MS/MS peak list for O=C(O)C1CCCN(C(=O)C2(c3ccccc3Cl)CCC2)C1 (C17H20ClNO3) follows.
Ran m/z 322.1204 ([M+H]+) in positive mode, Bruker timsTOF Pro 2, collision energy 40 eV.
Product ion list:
30-100% | 165.047, 130.079, 129.071
5-30% | 137.016, 128.063, 125.016, 115.055
0-5% | 163.031, 151.031, 127.055, 84.081
Collision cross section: 166.0
